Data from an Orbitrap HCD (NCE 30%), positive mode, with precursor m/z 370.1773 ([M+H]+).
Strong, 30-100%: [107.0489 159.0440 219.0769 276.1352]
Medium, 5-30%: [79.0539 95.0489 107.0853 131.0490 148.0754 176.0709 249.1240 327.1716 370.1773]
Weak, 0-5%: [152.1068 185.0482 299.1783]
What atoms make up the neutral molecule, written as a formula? C20H23N3O4
In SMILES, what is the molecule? N#CC1(CCCN2C(=O)NC3(CCOc4ccccc43)C2=O)CCOCC1
